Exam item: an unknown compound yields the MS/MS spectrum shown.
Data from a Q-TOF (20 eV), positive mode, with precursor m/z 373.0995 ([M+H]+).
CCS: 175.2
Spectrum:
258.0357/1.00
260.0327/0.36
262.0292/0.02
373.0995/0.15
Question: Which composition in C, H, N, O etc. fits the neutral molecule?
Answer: C16H21ClN2O4S
Question: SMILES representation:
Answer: O=C(C1CCCCN1S(=O)(=O)c1ccccc1Cl)N1CCOCC1
